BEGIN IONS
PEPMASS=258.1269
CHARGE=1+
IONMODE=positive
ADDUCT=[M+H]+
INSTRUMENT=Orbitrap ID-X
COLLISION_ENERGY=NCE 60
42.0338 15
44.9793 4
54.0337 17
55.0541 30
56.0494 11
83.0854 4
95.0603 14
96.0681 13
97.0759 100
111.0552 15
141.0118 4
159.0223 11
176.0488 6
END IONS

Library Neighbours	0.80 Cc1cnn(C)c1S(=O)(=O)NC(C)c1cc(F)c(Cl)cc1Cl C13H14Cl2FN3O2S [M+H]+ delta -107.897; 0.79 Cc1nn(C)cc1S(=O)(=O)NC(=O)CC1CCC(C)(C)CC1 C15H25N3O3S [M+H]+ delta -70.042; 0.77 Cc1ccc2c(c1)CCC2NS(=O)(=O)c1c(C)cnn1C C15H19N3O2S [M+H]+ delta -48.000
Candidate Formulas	C11H19N3O2S (-0.7 ppm), C9H13F2N7 (-1.7 ppm), C6H20ClN7S (+2.6 ppm); 8 CHNOPSFCl formulas within 5 ppm
Formula	C11H19N3O2S
Smiles	c1(C)n[nH]c(C)c1S(=O)(=O)NCC1CCCC1
